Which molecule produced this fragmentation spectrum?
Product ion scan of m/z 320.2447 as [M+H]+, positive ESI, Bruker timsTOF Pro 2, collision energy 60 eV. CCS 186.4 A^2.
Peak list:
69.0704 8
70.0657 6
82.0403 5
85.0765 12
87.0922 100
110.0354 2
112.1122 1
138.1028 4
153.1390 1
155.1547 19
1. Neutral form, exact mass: 319.2372
2. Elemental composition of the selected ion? C17H30N5O+
3. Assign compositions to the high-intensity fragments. 155.1547 C9H19N2+; 138.1028 C7H12N3+; 87.0922 C4H11N2+; 85.0765 C4H9N2+; 82.0403 C3H4N3+; 70.0657 C4H8N+; 69.0704 C5H9+
4. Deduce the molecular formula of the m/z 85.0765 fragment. C4H9N2+
5. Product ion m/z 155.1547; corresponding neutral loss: C8H11N3O
6. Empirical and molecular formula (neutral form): C17H29N5O
7. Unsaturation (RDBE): 6
8. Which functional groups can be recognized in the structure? tertiary amine; urea; piperazine; pyrazole
9. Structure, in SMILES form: CC(C)Cn1cc(NC(=O)N2CCN(C3CCCC3)CC2)cn1
